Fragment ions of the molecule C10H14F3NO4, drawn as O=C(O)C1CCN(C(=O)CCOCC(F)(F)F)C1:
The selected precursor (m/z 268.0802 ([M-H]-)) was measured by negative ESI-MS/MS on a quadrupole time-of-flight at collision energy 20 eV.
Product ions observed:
low [up to 5%]: 79.000 [C2HF2O-]
mid [5 to 30%]: 124.077 [C7H10NO-] / 114.055 [C5H8NO2-] / 99.008 [C2H2F3O-] / 268.080 [C10H13F3NO4-]
high [over 30%]: 168.067 [C8H10NO3-]
